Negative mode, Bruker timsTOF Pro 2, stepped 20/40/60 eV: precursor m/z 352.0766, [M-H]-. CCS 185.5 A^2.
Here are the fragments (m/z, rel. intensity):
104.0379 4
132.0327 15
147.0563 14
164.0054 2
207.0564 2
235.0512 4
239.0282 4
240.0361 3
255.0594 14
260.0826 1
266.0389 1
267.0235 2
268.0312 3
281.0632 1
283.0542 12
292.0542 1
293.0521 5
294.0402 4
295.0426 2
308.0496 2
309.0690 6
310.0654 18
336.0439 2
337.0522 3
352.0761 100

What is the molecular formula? C18H15N3O3S. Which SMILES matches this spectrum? COc1cccc(Nc2nc(-c3ccc4c(c3)NC(=O)CO4)cs2)c1.
